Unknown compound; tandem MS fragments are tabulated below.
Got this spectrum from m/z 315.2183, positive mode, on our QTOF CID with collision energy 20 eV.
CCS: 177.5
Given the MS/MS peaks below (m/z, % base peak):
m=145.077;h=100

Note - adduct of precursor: [M+H]+. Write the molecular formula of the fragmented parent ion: C18H27N4O+. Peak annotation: 145.077 C9H9N2+. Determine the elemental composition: C18H26N4O. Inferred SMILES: CCC1CN(C(C)=O)CCC1NCc1cnc2cc(C)ccn12.
